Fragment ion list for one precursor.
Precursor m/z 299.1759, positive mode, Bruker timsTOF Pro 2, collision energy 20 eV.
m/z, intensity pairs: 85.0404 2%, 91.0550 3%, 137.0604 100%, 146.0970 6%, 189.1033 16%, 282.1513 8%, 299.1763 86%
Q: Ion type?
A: [M+H]+
Q: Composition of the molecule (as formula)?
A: C18H22N2O2
Q: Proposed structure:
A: CCc1oc(C(=O)N2CC(N)C(c3ccccc3)C2)cc1C
